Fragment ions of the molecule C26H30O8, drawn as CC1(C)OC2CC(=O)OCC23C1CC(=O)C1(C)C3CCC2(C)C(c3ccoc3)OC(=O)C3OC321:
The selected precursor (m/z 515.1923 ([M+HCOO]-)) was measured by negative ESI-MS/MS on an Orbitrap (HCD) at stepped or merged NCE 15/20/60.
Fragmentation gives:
	469.1843; 1.000 = C26H29O8-
	44.9978; 0.807 = CHO2-
	515.1898; 0.167
	229.1225; 0.127 = C15H17O2-
	199.1121; 0.090 = C14H15O-
	249.0905; 0.071 = C17H13O2-
	411.1430; 0.066 = C23H23O7-
	278.1295; 0.063 = C19H18O2-
	147.0815; 0.061 = C10H11O-
	107.0501; 0.057 = C7H7O-
	225.0910; 0.054 = C15H13O2-
	201.0917; 0.046 = C13H13O2-
